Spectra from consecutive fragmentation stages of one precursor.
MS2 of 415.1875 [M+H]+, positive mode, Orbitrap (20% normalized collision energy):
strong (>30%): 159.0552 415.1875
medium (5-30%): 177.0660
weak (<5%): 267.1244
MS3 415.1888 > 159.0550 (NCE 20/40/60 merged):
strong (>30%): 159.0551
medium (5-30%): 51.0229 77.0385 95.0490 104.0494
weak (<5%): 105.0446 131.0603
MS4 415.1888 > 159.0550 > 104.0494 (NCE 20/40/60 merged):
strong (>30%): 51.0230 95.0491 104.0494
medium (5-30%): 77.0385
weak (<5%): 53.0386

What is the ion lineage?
C23H23N6O2+ -(C14H16N4O)-> C9H7N2O+ -(C2HNO)-> C7H6N+
Q: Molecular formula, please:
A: C23H22N6O2
Q: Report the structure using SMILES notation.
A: Cc1cc(NC(=O)c2nn(C)c3ccccc23)ccc1NC(=O)c1cnc2n1CCC2
